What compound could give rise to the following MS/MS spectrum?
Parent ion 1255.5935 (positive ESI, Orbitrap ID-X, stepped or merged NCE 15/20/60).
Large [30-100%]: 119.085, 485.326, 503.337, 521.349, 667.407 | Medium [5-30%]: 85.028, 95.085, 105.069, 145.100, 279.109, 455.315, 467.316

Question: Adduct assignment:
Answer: [M+H]+
Question: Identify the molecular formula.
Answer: C58H94O29
Question: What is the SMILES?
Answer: CC1OC(OC2C(OC(=O)C34CCC(C)(C)CC3C3=CCC5C6(C)CC(O)C(OC7OC(COC8OC(CO)C(O)C(O)C8O)C(O)C(O)C7O)C(CO)(CO)C6CCC5(C)C3(C)CC4O)OCC(O)C2O)C(O)C(O)C1OC1OCC(O)C(O)C1O
Question: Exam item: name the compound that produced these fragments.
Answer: Deapi-platycodin D3
